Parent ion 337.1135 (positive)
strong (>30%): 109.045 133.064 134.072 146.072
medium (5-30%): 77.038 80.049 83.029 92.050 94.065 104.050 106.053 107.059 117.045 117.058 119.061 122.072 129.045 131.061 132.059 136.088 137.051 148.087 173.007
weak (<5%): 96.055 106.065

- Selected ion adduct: [M+H]+
- Formula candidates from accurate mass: C10H21FO11 (-1.7 ppm), C15H17FN4O2S (+1.8 ppm), C9H19F3N4O4S (-5.0 ppm), C11H21Cl2F3N4 (-9.9 ppm); 84 CHNOPSFCl formulas within 10 ppm
- Formula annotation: C15H17FN4O2S
- Determine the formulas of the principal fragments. 148.087 C8H10N3+, 146.072 C8H8N3+, 134.072 C7H8N3+, 119.061 C7H7N2+, 109.045 C7H6F+
- Peaks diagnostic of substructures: 109.045 = fluorobenzyl, 77.038 = phenyl
- SMILES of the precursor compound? Cc1cccc(F)c1S(=O)(=O)N1CCCC1c1ccc(N)nn1
- Instrument: Bruker timsTOF Pro 2
- Which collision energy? 60 eV
- Collision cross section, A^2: 172.6
